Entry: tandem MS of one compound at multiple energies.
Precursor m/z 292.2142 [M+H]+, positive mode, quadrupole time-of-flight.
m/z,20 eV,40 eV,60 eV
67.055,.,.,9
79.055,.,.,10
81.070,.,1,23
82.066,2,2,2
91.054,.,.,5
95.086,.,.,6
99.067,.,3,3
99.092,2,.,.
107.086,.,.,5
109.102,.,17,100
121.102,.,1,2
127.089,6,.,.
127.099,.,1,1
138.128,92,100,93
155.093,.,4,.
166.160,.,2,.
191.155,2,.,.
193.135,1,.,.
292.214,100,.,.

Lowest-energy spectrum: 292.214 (C15H26N5O+) on top. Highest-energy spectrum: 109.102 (C8H13+) on top.
Top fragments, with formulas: 138.128 C9H16N+, 109.102 C8H13+, 81.070 C6H9+, 79.055 C6H7+. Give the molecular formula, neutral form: C15H25N5O. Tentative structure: C(C)n1nncc1CNC(=O)C1NCCC2CCCCC21.
